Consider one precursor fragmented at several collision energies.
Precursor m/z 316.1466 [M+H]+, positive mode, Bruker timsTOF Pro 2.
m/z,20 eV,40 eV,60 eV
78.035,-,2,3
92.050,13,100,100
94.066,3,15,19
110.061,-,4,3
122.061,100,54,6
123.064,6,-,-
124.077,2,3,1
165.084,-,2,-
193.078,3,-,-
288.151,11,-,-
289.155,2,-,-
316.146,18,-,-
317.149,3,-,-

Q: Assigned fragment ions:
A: 288.151 C16H19FN3O+
Q: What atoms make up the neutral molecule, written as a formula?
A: C17H18FN3O2
Q: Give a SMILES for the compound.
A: COc1ncccc1CN1CCNC(=O)C1c1ccccc1F
